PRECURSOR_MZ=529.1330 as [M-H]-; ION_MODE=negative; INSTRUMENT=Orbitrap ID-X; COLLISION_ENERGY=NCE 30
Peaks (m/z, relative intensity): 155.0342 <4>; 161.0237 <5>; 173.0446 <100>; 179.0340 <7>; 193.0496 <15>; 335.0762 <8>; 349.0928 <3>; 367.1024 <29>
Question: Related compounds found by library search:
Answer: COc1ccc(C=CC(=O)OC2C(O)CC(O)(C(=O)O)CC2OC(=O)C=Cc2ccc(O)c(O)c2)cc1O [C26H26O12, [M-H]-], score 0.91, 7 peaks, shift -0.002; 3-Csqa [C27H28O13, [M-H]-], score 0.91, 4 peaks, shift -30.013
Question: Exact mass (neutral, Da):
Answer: 530.1424
Question: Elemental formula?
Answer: C26H26O12
Question: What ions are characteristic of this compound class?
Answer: 179.0340 = caffeate
Question: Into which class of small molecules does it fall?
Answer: Organic oxygen compounds > Organooxygen compounds
Question: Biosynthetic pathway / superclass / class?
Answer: Shikimates and Phenylpropanoids / Phenylpropanoids (C6-C3)
Question: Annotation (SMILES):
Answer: COc1cc(C=CC(=O)OC2CC(O)(C(=O)O)CC(O)C2OC(=O)C=Cc2ccc(O)c(O)c2)ccc1O
Question: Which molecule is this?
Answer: 4-Caffeoyl-5-feruloylquinic acid
